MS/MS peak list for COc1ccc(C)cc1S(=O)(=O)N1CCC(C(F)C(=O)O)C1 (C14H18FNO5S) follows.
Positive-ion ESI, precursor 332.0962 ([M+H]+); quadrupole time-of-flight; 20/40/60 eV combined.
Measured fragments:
strong (>30%): 91.0551 [C4H8FO+] 185.0276 332.0967 [C14H19FNO5S+]
medium (5-30%): 77.0395 [C3H6FO+] 93.0708 [C4H10FO+] 109.0655 121.0653 [C8H9O+] 130.0672 [C6H9FNO+] 137.0605 146.0619 [C6H9FNO2+]
weak (<5%): 102.0720 [C5H9FN+] 103.0548 [C8H7+] 105.0343 [C4H6FO2+] 106.0418 [C7H6O+] 108.0451 126.0555 [C6H8NO2+] 286.0914 [C13H17FNO3S+] 314.0865 [C14H17FNO4S+]
